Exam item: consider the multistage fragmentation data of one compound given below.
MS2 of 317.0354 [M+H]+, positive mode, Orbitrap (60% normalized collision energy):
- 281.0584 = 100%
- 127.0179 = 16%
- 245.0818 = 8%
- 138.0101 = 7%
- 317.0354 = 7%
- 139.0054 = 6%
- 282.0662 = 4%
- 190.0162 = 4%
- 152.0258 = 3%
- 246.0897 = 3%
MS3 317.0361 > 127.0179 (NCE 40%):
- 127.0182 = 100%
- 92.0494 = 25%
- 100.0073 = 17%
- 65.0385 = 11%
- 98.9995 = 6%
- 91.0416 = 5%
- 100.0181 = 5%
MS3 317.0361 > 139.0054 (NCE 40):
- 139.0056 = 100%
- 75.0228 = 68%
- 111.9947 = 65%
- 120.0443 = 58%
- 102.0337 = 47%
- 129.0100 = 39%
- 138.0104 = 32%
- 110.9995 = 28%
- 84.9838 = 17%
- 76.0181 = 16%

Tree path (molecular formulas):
C15H11Cl2N4+ -(C9H5ClN3)-> C6H6ClN+
Formula	C15H10Cl2N4
Smiles	Clc1cccc(Nc2nccc(-c3ccnc(Cl)c3)n2)c1
